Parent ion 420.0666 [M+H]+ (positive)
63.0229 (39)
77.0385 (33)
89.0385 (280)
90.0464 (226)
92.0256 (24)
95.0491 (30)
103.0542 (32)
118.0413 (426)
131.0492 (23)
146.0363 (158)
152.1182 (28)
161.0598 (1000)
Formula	C20H18ClNO5S
Fragments	161.0598 C10H9O2+, 90.0464 C7H6+, 89.0385 C7H5+
Smiles	COc1cccc2cc(CNC(=O)C3(S(=O)(=O)c4ccc(Cl)cc4)CC3)oc12
Instrument	Orbitrap ID-X, MSn scans merged into one pseudo-MS2
Collision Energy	merged NCE 15/20/40/60
